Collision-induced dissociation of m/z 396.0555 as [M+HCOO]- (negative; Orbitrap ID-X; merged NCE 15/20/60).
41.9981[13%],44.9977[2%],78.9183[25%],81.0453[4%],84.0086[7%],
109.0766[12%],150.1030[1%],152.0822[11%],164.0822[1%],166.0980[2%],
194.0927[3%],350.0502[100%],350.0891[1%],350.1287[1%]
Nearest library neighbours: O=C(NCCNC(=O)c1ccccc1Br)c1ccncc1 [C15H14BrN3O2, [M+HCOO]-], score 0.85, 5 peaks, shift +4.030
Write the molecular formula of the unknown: C15H18BrN3O2
Fragment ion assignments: 350.0502 C15H17BrN3O2-; 152.0822 C7H10N3O-; 109.0766 C6H9N2-; 78.9183 Br-; 41.9981 CNO-
Peaks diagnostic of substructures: 78.9183 = bromide; 41.9981 = cyanate
Assigned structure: [nH]1nc(C(=O)NCC(O)c2cccc(Br)c2)cc1CCC
